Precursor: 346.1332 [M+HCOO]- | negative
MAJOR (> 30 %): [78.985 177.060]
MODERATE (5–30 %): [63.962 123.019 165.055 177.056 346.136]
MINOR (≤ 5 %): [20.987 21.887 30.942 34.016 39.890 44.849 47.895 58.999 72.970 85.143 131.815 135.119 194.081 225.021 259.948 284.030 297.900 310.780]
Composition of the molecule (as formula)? C14H23NO4S. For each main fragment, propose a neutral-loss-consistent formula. 177.060 C7H13O3S-, 78.985 CH3O2S-, 63.962 O2S-. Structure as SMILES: CCc1noc(C)c1CS(=O)(=O)CC1(O)CCCCC1. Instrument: Bruker timsTOF Pro 2. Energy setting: stepped 20/40/60 eV. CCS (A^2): 178.1.
